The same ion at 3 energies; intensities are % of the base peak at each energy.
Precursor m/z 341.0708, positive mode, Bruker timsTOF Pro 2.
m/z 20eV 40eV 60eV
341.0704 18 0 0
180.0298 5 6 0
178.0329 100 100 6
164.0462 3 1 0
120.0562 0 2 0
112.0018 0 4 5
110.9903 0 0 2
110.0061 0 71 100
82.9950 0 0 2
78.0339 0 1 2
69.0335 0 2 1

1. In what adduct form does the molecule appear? [M+H]+
2. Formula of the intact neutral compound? C16H12N4O3S
3. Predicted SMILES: Cc1oc(-c2cccs2)nc1Cn1c(-c2ccccn2)noc1=O
